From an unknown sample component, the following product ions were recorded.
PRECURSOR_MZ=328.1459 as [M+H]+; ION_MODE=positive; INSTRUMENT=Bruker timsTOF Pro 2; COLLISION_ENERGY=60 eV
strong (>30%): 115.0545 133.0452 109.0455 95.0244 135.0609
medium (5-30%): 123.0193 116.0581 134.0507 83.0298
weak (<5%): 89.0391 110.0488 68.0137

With [M+H]+ as the ion type, we get M = 328.1459 - 1.0073 = 327.1386.
formula_candidates=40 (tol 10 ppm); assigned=C18H18FN3O2; error=+1.0 ppm; rdbe=11
Peak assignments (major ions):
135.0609 C9H8F+, loss of C9H11N3O2
133.0452 C9H6F+, loss of C9H13N3O2
123.0193 C5H3N2O2+, loss of C13H16FN
115.0545 C9H7+, loss of C9H12FN3O2
109.0455 C7H6F+, loss of C11H13N3O2; fluorobenzyl
95.0244 C4H3N2O+, loss of C14H16FNO
89.0391 C7H5+, loss of C11H14FN3O2
Result: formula C18H18FN3O2, SMILES O=C(c1cnc(OCC2CC2)cn1)N1CCC1c1ccccc1F
